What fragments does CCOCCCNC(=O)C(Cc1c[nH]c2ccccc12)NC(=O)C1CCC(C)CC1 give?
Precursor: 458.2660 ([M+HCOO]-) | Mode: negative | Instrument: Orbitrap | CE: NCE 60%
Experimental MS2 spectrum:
Tall (over 30%): m/z 131.082 / 159.113 [C7H15N2O2-]
Medium (5 to 30%): m/z 44.998 / 73.040 / 113.071 / 142.065 [C10H8N-] / 152.107 [C9H14NO-] / 180.102 [C10H14NO2-] / 197.128 [C10H17N2O2-] / 283.201 [C15H27N2O3-]
Short (up to 5%): m/z 41.998 [CNO-] / 140.107 [C8H14NO-] / 154.123 [C9H16NO-] / 178.110 / 237.159 [C13H21N2O2-] / 255.170 [C13H23N2O3-]
